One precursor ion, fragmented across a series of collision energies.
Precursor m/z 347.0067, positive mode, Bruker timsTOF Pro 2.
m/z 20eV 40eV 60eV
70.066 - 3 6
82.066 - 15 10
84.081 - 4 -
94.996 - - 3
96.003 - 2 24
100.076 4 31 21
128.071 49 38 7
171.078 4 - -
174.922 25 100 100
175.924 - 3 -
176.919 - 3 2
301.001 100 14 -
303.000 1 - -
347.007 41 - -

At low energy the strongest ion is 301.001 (C11H14BrN2OS+), but at high energy 174.922 (C5H4BrS+) outgrows it.
Which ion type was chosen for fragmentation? [M+H]+. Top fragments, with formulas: 301.001 C11H14BrN2OS+, 174.922 C5H4BrS+, 128.071 C6H10NO2+, 100.076 C5H10NO+, 96.003 C5H4S+, 82.066 C5H8N+. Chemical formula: C12H15BrN2O3S. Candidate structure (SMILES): O=C(CN1CCCC1C(=O)O)NCc1cc(Br)cs1.
